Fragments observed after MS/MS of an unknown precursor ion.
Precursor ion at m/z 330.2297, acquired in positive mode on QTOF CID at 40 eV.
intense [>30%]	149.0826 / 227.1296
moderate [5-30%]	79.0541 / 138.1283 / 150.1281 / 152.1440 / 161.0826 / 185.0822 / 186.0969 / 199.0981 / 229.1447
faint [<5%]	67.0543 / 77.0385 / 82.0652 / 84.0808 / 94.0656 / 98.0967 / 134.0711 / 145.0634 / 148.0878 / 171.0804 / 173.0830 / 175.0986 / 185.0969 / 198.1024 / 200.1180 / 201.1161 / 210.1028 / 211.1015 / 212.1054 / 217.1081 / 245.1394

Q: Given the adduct [M+H]+, what is the neutral mass? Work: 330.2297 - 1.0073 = 329.2224 Da.
How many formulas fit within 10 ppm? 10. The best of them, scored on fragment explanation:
C16H32N3O2P -2.4 ppm, 66%
C18H27N5O +2.6 ppm, 95%
C17H32ClN3O -2.9 ppm, 49%
C17H31NO5 +6.7 ppm, 71%
Chosen: C18H27N5O. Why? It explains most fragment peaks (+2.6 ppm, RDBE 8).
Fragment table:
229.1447 C13H17N4+, loss of C5H11NO
227.1296 C13H15N4+, loss of C5H13NO
161.0826 C8H9N4+, loss of C10H19NO
152.1440 C10H18N+, loss of C8H10N4O
149.0826 C7H9N4+, loss of C11H19NO
Answer: C18H27N5O, Cc1nnc(N2CCC(O)(CN3CCCCC3)CC2)c(C#N)c1C
Positional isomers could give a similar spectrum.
